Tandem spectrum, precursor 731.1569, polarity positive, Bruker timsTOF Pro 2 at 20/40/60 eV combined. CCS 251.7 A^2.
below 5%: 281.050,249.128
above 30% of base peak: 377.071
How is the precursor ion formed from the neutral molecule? [2M+Na]+. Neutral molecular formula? C16H13F3N2O4. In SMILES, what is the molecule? CN(Cc1ccccc1OC(F)(F)F)C(=O)c1ccc(C(=O)O)nc1.
